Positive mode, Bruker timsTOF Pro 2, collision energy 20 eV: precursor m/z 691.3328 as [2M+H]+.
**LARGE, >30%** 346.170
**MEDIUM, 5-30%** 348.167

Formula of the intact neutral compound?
C17H23N5OS
MS2 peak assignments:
346.170 C17H24N5OS+
